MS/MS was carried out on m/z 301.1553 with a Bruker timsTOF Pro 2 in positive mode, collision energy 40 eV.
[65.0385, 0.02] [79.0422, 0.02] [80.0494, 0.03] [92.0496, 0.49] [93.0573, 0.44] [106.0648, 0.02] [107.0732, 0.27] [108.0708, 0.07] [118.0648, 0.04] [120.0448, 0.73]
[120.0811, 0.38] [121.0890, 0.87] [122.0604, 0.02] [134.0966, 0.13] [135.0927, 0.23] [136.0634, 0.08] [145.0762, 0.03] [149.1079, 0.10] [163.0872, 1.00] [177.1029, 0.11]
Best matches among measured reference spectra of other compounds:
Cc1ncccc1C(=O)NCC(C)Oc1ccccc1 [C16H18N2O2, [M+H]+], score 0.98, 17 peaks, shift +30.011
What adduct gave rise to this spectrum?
[M+H]+
Possible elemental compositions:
C17H20N2O3 (+2.1 ppm), C15H25O4P (-3.4 ppm), C14H24N2O3S (-9.1 ppm), C11H25ClN2O5 (+9.4 ppm); 33 CHNOPSFCl formulas within 10 ppm
Which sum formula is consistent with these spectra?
C17H20N2O3
Which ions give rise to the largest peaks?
163.0872 C9H11N2O+; 121.0890 C8H11N+; 120.0448 C7H6NO+
Deduced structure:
COc1ccccc1OC(C)CNC(=O)c1cccnc1C
